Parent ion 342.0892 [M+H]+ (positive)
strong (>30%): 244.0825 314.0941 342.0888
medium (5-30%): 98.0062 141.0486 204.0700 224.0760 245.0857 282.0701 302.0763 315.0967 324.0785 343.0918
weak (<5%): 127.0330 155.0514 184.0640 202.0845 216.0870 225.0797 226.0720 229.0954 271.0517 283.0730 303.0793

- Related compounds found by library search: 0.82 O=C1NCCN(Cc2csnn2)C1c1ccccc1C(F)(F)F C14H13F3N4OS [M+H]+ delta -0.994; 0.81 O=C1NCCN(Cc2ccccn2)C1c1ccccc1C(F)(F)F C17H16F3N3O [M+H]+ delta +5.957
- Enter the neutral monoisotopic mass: 341.0810
- Formula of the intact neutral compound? C15H14F3N3OS
- Can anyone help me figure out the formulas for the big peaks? 324.0785 C15H13F3N3S+, 314.0941 C14H15F3N3S+, 302.0763 C15H13FN3OS+, 282.0701 C15H12N3OS+, 224.0760 C11H10F2N2O+, 204.0700 C11H9FN2O+, 141.0486 C6H9N2S+, 98.0062 C4H4NS+
- Assigned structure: O=C1NCCN(Cc2cscn2)C1c1ccccc1C(F)(F)F
- Instrument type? Bruker timsTOF Pro 2
- Which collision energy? 20 eV
- CCS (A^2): 168.1
